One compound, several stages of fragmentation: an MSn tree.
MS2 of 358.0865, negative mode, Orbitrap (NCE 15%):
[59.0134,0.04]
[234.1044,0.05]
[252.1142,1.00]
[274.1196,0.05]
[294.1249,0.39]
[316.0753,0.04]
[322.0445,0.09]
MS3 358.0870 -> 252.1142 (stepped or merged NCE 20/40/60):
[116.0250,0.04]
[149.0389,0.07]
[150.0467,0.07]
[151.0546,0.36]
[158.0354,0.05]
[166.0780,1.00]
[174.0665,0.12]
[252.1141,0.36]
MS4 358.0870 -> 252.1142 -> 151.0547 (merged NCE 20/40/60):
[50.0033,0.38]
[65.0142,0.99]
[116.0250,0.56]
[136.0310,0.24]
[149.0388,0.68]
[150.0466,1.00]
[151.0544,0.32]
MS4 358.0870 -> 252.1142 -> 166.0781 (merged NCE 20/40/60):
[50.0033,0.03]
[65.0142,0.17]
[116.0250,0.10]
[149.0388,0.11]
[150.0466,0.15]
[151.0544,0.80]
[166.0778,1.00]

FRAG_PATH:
C14H17FN3O5S- -(C2H2O3S)-> C12H15FN3O2- -(C4H6O2)-> C8H9FN3-
{"adduct": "[M-H]-", "formula": "C14H18FN3O5S", "smiles": "CC(=O)OC(C)(C)C(=O)Nc1cc2c(cc1F)N(C)S(=O)(=O)N2C"}
